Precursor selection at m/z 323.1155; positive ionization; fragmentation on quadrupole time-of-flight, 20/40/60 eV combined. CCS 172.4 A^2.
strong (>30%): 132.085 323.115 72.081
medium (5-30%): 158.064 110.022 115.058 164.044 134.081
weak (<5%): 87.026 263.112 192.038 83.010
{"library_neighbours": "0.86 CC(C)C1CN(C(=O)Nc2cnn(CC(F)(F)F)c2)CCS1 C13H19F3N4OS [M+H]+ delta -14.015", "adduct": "[M+H]+", "formula": "C12H17F3N4OS", "smiles": "n1cc(NC(=O)N2CCSC(C)(C)C2)cn1CC(F)(F)F"}
